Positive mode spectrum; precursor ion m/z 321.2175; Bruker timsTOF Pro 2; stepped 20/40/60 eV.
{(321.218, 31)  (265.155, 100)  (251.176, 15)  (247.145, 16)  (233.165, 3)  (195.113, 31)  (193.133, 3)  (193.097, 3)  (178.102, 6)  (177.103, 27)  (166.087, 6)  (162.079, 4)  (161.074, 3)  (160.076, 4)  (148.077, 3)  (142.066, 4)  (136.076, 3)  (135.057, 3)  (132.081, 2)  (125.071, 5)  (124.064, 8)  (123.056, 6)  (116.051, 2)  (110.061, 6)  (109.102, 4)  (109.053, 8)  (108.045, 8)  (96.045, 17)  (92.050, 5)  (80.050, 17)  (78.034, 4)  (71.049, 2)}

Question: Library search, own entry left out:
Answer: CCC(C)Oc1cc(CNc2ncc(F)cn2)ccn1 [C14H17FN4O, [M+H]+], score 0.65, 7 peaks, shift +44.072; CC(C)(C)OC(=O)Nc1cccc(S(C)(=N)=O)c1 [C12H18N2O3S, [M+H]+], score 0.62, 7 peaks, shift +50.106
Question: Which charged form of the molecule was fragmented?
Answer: [M+H]+
Question: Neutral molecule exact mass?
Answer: 320.2100
Question: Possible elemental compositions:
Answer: C18H28N2O3 (+0.7 ppm), C11H28N8OS (-1.4 ppm), C16H33O4P (-4.4 ppm), C18H31ClF2 (+6.2 ppm), C18H28F4 (-7.8 ppm); 15 CHNOPSFCl formulas within 10 ppm
Question: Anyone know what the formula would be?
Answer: C18H28N2O3
Question: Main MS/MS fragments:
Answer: 265.155 C14H21N2O3+; 195.113 C10H15N2O2+; 177.103 C10H13N2O+; 96.045 C5H6NO+; 80.050 C5H6N+
Question: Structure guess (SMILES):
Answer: CC1(C)CC(NCc2ccnc(OC3CCOC3)c2)C(C)(C)O1
